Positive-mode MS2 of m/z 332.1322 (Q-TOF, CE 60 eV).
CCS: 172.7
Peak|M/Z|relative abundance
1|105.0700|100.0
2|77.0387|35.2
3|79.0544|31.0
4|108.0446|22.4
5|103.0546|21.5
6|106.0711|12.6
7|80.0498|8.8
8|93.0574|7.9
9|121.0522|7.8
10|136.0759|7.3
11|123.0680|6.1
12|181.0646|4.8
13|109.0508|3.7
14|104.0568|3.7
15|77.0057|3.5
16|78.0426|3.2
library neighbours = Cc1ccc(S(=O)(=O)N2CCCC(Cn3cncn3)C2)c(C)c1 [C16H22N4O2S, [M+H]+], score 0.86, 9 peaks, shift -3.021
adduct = [M+H]+
candidate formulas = C18H21NO3S (+2.1 ppm), C9H26N5O2PS2 (-4.9 ppm), C12H22N5O2PS (+5.3 ppm), C18H18FNO4 (+8.9 ppm), C13H25ClF2NO2P (-9.1 ppm); 55 CHNOPSFCl formulas within 10 ppm
formula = C18H21NO3S
diagnostic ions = 77.0387 = phenyl
smiles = COc1ccccc1NC(=O)C(C)S(=O)Cc1cccc(C)c1
